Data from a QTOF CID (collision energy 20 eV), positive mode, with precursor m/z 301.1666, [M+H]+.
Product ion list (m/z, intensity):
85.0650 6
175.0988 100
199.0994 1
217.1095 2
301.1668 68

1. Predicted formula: C16H20N4O2
2. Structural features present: amide; benzene ring
3. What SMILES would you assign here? Cn1cnc(-c2ccc(NC(=O)CC3CCCCO3)cc2)n1
